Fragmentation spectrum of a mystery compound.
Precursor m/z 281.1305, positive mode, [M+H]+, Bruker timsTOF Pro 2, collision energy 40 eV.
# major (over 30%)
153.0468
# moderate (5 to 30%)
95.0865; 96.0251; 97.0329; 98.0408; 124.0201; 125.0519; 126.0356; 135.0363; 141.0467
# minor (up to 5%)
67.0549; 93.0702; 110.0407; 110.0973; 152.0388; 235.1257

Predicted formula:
C14H17FN2O3
Molecular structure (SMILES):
O=C(NCC1(C(=O)O)CCCCC1)c1cncc(F)c1
